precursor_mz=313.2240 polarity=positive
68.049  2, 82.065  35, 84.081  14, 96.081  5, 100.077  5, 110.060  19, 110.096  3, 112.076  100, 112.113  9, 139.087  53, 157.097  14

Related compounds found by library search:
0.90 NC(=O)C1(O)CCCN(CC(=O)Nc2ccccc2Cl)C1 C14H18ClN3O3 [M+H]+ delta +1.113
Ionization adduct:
[M+H]+
Which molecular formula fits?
C15H28N4O3
Give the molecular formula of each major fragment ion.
139.087 C7H11N2O+, 112.076 C6H10NO+, 82.065 C5H8N+
List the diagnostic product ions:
84.081 = tetrahydropyridinium (piperidine type)
Structure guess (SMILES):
CCN1CCC(NC(=O)CN2CCCC(O)(C(N)=O)C2)CC1
Assigned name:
1-{[(1-ethylpiperidin-4-yl)carbamoyl]methyl}-3-hydroxypiperidine-3-carboxamide
Instrument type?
Bruker timsTOF Pro 2
Energy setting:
60 eV
CCS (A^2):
173.8
